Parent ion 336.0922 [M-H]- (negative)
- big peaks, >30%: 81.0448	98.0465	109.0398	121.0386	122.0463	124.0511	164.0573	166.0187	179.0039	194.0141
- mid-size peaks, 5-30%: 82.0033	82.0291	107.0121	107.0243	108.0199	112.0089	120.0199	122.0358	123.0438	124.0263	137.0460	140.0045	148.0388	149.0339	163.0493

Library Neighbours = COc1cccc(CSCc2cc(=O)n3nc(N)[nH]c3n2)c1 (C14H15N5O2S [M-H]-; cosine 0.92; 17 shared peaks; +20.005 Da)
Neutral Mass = 337.0997
Formula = C17H15N5OS
Fragments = 194.0141 C6H4N5OS-, 179.0039 C6H3N4OS-, 166.0187 C5H4N5S-, 164.0573 C6H6N5O-, 122.0463 C4H4N5-
Groups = thioether; benzene ring; pyrimidine
Smiles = Nc1nn2c(=O)cc(CSCc3cccc4ccccc34)nc2[nH]1
Instrument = Bruker timsTOF Pro 2
Collision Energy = 60 eV
Ccs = 192.4
